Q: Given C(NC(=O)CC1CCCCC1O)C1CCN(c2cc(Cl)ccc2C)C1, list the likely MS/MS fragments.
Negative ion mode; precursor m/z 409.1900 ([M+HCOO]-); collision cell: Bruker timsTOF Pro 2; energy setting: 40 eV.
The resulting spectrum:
136.0763 66
138.0922 160
139.0749 50
140.0268 70
156.1027 328
345.1740 150
361.1686 316
363.1847 999
Ion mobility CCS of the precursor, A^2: 214.1
